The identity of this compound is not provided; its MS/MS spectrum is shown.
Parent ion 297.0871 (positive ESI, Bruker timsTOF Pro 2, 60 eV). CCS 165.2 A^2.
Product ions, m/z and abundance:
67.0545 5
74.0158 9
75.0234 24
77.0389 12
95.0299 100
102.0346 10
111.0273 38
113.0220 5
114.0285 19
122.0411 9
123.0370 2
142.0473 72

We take [M+H]+, so the intact neutral weighs 297.0871 - 1.0073 = 296.0798 Da.
Formula: C14H14F2N2OS, +1.1 ppm, RDBE 8 (one of 48 candidates at 10 ppm).
With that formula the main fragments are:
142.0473 C7H6F2N+, loss of C7H9NOS
114.0285 C6H4F2+, loss of C8H11N2OS
77.0389 C6H5+, loss of C8H10F2N2OS; phenyl
75.0234 C6H3+, loss of C8H12F2N2OS
Explained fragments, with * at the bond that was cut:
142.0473 *CNc1cc(F)ccc1F
114.0285 *c1cc(F)ccc1F
With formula C14H14F2N2OS, the structure that explains the spectrum is O=C(CNc1cc(F)ccc1F)NCCc1cccs1.
